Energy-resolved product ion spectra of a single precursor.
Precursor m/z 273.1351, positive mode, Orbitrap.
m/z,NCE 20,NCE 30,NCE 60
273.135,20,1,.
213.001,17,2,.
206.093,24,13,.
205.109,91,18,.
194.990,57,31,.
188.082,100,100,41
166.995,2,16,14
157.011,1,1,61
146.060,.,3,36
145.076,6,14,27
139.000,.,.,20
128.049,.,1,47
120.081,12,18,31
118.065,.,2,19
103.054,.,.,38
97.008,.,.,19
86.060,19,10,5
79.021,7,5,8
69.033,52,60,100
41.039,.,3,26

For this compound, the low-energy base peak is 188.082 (C10H10N3O+) and the high-energy base peak is 69.033 (C4H5O+).
- Adduct: [M+H]+
- Major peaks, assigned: 205.109 C10H13N4O+, 188.082 C10H10N3O+, 146.060 C9H8NO+, 128.049 C9H6N+, 120.081 C8H10N+, 118.065 C8H8N+, 103.054 C8H7+, 86.060 C4H8NO+
- State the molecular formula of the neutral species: C14H16N4O2
- Can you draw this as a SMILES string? O=C(NC(Cc1ccccc1)c1n[nH]c(=O)[nH]1)C1CC1
